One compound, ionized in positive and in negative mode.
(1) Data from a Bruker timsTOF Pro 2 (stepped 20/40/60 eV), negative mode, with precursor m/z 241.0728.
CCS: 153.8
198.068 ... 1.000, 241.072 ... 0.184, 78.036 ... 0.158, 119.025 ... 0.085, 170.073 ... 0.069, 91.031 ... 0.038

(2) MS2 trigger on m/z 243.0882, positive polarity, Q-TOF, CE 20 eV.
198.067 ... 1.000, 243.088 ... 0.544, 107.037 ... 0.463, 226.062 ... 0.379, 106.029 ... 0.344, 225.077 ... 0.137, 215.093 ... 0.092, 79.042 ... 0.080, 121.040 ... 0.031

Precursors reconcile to 242.0801 from 241.0728 as [M-H]-, 242.0809 from 243.0882 as [M+H]+.
{"formula": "C12H10N4O2", "fragments": "from the [M-H]- precursor, 198.068 C11H8N3O-; 170.073 C10H8N3-; 119.025 C6H3N2O-; 91.031 C5H3N2-; 78.036 C5H4N-", "smiles": "NC(=O)c1cccc(NC(=O)c2ccncc2)n1", "name": "6-(pyridine-4-amido)pyridine-2-carboxamide"}
